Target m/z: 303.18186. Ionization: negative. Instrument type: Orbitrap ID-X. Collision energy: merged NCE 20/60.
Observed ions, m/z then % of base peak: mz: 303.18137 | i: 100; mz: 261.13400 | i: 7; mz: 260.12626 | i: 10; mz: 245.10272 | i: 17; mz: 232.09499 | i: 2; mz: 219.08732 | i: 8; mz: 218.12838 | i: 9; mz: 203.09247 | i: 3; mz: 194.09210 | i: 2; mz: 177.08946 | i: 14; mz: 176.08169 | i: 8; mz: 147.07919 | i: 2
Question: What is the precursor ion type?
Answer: [M-H]-
Question: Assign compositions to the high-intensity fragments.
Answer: 260.12626 C13H16N4O2-, 245.10272 C12H13N4O2-, 219.08732 C10H11N4O2-
Question: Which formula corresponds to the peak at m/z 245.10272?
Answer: C12H13N4O2-
Question: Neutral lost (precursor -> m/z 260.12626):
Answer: C3H7
Question: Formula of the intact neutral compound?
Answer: C16H24N4O2
Question: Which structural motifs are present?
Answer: imidazole, pyrimidine
Question: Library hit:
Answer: 1,3-dipropyl-8-cyclopentylxanthine [dpcpx]
Question: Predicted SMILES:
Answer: CCCn1c(=O)c2[nH]c(C3CCCC3)nc2n(CCC)c1=O
